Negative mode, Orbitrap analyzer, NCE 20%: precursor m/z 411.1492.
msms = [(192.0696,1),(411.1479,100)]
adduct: [M-H]-
candidate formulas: C21H24N4O3S (-1.1 ppm), C15H27Cl2FN6O2 (+2.0 ppm), C22H25N2O4P (+3.1 ppm); 78 CHNOPSFCl formulas within 5 ppm
formula: C21H24N4O3S
smiles: CN(CC(=O)NC1CCCC1)S(=O)(=O)c1ccc2nc(-c3ccccc3)[nH]c2c1
name: N-CYCLOPENTYL-2-(N-METHYL2-PHENYL-1H-1,3-BENZODIAZOLE-5-SULFONAMIDO)ACETAMIDE
